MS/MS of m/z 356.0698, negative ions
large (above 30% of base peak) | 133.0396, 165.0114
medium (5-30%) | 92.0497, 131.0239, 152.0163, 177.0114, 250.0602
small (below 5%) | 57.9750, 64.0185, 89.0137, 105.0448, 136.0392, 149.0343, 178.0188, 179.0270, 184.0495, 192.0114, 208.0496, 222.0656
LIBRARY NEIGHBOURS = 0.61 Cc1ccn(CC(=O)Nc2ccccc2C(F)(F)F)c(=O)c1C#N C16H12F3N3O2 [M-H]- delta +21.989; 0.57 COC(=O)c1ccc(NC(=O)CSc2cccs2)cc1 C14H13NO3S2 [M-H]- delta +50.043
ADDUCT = [M-H]-
NEUTRAL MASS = 357.0783
CANDIDATE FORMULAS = C11H20ClN3O6S (+2.6 ppm), C10H20N3O7PS (+3.1 ppm), C17H15N3O4S (-3.5 ppm); 56 CHNOPSFCl formulas within 5 ppm
FORMULA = C17H15N3O4S
PRECURSOR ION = C17H14N3O4S-
GROUPS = ester; amide; methoxy; nitrile; thioether; benzene ring; pyridine
NAME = methyl 2-({[(3-cyano-4-methyl-6-oxo-1,6-dihydro-2-pyridinyl)sulfanyl]acetyl}amino)benzoate
SMILES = N(C(=O)CSc1[nH]c(=O)cc(C)c1C#N)c1ccccc1C(=O)OC
INSTRUMENT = Orbitrap ID-X
COLLISION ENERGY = NCE 60
